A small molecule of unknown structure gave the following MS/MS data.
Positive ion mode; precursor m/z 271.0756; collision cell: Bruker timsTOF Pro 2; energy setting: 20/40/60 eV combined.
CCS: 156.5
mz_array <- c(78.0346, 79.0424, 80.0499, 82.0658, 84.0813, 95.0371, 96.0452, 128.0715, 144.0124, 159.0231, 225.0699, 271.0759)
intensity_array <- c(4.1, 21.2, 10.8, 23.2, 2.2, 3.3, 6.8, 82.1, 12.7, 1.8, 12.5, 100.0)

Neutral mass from [M+H]+: 271.0756 - 1.0073 = 270.0683 Da.
Of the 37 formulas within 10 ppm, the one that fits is C11H14N2O4S (+3.3 ppm, RDBE 6).
Given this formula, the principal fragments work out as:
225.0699 C10H13N2O2S+, loss of formic acid (or H2O + CO) (CH2O2)
144.0124 C5H6NO2S+, loss of C6H9NO2
128.0715 C6H10NO2+, loss of C5H5NO2S
96.0452 C5H6NO+, loss of C6H9NO3S
82.0658 C5H8N+, loss of C6H7NO4S
80.0499 C5H6N+, loss of C6H9NO4S
79.0424 C5H5N+, loss of C6H10NO4S
The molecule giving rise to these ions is CC1CCC(C(=O)O)N1S(=O)(=O)c1cccnc1 (C11H14N2O4S).
